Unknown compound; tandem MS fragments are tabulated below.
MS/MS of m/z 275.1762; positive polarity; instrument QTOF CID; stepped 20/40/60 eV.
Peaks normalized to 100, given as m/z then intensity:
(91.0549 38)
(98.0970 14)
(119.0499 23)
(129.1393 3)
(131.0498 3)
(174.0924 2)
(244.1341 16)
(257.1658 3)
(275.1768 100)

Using [M+H]+, the arithmetic 275.1762 - 1.0073 gives 274.1689 Da for M.
Entry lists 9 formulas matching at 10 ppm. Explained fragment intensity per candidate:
C9H22N8S +0.4 ppm, 54%
C13H23FN2O3 -1.3 ppm, 16%
C16H22N2O2 +2.9 ppm, 100%
C11H23ClN6 +6.0 ppm, 57%
C9H19FN8O +8.5 ppm, 56%
Discriminating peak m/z 257.1658: C16H22N2O2 explains as C16H21N2O+; C11H23ClN6 has no candidate.
Going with C16H22N2O2 here - most fragments fit it, +2.9 ppm off, RDBE 7.
Explained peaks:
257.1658 C16H21N2O+, loss of water (H2O)
244.1341 C15H18NO2+, loss of methylamine (CH5N)
119.0499 C8H7O+, loss of C8H16N2O
98.0970 C6H12N+, loss of C10H11NO2
91.0549 C7H7+, loss of C9H16N2O2; benzyl/tropylium
Explained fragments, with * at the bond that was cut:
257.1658 *CC(C(=O)N1CCCC(CNC)C1)c1ccccc1*
244.1341 *CC1CCCN(C(=O)C2COc3ccccc32)C1
119.0499 *C1COc2ccccc21
Solution: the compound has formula C16H22N2O2 and SMILES CNCC1CCCN(C(=O)C2COc3ccccc32)C1.
